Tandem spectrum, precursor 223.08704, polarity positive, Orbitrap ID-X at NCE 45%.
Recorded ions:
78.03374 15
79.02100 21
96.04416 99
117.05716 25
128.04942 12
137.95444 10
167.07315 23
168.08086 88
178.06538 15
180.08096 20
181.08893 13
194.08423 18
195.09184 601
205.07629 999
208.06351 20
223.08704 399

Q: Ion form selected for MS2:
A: [M+H]+
Q: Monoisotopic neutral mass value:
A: 222.0793
Q: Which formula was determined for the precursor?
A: C14H11N2O+
Q: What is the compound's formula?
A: C14H10N2O
Q: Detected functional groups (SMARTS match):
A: lactam; benzene ring; pyridine
Q: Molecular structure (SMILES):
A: O=C1Nc2ccccc2C1=Cc1ccccn1
